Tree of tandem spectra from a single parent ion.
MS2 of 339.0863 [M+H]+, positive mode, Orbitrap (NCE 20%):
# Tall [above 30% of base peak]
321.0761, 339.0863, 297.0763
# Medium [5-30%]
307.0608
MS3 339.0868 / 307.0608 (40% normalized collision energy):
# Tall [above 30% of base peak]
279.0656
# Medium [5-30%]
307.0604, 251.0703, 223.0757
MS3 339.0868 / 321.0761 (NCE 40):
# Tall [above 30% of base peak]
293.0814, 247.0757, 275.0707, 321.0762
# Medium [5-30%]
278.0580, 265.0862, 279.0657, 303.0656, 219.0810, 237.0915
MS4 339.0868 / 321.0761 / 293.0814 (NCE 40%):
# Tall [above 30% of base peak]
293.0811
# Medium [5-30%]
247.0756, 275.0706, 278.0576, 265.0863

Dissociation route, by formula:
C19H15O6+, minus CH4O gives C18H11O5+
C19H15O6+, minus H2O gives C19H13O5+, minus CO gives C18H13O4+
Q: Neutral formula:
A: C19H14O6
Q: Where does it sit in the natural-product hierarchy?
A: Polyketides / Polycyclic aromatic polyketides / Angucyclines
Q: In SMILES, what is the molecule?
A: CC1(O)CC(=O)c2c(cc(O)c3c2C(=O)c2cccc(O)c2C3=O)C1
Q: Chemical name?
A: Rabelomycin
